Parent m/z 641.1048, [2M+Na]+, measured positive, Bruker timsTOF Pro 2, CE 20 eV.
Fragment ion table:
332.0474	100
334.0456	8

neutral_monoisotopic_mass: 309.0572
What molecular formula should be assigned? C16H11N3O2S
